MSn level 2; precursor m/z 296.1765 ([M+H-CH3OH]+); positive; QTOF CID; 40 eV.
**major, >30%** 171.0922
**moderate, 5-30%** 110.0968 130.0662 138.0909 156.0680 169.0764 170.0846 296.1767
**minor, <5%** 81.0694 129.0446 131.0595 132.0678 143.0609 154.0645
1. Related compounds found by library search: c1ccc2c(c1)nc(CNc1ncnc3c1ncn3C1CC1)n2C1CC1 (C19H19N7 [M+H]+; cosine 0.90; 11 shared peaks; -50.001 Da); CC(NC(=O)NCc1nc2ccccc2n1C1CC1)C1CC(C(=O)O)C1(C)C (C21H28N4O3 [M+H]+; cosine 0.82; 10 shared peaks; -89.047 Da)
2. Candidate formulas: C13H31Cl2N5 (-0.7 ppm), C10H27FN7O2P (+2.0 ppm), C19H25N3O2 (+2.3 ppm), C16H29N3O2S (-8.0 ppm); 28 CHNOPSFCl formulas within 10 ppm
3. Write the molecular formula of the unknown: C19H25N3O2
4. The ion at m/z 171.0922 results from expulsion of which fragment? C7H11NO
5. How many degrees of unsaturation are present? 9
6. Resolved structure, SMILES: COC(=O)C1CCC(NCc2nc3ccccc3n2C2CC2)CC1
